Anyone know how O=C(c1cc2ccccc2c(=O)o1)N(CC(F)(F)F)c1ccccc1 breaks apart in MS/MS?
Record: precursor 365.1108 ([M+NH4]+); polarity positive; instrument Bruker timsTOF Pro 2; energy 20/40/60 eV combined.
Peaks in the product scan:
# strong (over 30%)
89.040 145.032 173.024 [C10H5O3+] 321.093 348.087 [C18H13F3NO3+]
# medium (5 to 30%)
226.999
# weak (up to 5%)
70.022
Collision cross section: 257.1
